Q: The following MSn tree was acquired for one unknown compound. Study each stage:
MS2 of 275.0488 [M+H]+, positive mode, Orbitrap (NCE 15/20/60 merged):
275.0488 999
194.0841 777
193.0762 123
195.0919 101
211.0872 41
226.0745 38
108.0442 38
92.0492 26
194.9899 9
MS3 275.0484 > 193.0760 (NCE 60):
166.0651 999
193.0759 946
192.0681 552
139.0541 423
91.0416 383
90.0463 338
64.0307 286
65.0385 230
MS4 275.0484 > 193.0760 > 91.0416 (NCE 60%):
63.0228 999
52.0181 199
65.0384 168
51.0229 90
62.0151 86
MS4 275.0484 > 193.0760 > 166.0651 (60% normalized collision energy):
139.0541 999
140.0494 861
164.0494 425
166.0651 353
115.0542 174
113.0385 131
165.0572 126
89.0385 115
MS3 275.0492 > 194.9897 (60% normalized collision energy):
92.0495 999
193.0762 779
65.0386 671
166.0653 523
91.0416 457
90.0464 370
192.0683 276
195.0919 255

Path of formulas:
C13H11N2O3S+ -(H2O3S)-> C13H9N2+ -(CHN)-> C12H8N+
{"formula": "C13H10N2O3S", "smiles": "O=S(=O)(O)c1ccc2nc(-c3ccccc3)[nH]c2c1", "name": "Ensulizole"}
